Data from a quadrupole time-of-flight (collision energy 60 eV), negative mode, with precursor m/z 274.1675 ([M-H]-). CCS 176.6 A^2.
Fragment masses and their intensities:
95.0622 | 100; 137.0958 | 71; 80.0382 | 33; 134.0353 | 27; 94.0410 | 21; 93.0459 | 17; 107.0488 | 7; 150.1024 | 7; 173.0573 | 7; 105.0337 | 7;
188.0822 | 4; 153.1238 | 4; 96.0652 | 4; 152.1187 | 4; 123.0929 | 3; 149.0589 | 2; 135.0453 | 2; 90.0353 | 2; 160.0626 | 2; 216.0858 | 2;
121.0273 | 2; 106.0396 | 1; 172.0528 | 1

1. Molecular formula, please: C14H21N5O
2. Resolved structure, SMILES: Cc1c(C(=O)Nc2cc(CC(C)C)nn2C)cnn1C
